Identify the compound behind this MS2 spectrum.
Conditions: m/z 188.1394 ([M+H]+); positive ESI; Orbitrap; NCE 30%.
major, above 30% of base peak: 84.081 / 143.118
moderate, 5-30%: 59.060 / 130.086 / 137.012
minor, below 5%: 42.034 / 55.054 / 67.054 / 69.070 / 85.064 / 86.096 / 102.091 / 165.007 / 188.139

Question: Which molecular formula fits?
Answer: C8H17N3O2
Question: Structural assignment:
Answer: CC(N)=NCCCCC(N)C(=O)O
